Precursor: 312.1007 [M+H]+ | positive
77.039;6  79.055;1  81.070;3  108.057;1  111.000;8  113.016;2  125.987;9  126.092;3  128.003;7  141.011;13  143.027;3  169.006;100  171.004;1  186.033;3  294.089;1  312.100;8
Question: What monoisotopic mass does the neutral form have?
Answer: 311.0924
Question: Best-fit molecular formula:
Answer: C15H18ClNO4
Question: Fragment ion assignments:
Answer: 169.006 C8H6ClO2+, 141.011 C7H6ClO+, 128.003 C6H5ClO+, 125.987 C6H3ClO+, 111.000 C6H4Cl+
Question: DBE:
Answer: 7
Question: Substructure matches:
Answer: carboxylic acid, amide, methoxy, benzene ring, aryl chloride
Question: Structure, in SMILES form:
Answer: COc1cc(C(=O)NC2CCC(C(=O)O)CC2)ccc1Cl
Question: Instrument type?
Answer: Bruker timsTOF Pro 2
Question: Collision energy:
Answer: 20/40/60 eV combined
Question: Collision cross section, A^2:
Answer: 173.3
